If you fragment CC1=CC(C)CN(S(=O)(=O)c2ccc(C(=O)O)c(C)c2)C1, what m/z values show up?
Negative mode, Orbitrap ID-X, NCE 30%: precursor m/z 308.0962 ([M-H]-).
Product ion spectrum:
BIG PEAKS: 155.017 [C7H7O2S-], 264.106 [C14H18NO2S-]
MID-SIZE PEAKS: 63.962 [O2S-], 64.970 [HO2S-], 154.009 [C7H6O2S-], 174.059 [C7H12NO2S-]
SMALL PEAKS: 308.098
